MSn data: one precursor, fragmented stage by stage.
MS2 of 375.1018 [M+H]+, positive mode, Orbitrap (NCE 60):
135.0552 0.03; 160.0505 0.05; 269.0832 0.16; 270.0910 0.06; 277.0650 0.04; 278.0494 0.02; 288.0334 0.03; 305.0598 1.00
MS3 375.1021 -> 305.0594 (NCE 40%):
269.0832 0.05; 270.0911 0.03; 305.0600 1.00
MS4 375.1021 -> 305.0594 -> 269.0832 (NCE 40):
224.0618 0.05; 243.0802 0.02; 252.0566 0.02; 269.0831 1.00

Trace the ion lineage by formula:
C18H17ClFN4O2+ -(CH7FO2)-> C17H10ClN4+ -(ClH)-> C17H9N4+
FORMULA	C18H16ClFN4O2
SMILES	Nc1cc2c(Nc3ccc(F)c(Cl)c3)ncnc2cc1OC1CCOC1
